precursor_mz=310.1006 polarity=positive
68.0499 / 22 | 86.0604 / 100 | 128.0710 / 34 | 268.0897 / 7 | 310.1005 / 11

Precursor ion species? [M+H]+
Monoisotopic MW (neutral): 309.0925
Write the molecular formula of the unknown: C14H13F2N3O3
In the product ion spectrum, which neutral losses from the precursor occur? C2H2O (ketene) to 268.0897
Give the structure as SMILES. CC(=O)N1CC(O)CC1c1nc(-c2ccc(F)c(F)c2)no1
Which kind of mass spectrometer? Bruker timsTOF Pro 2
Collision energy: stepped 20/40/60 eV
Collision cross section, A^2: 166.5
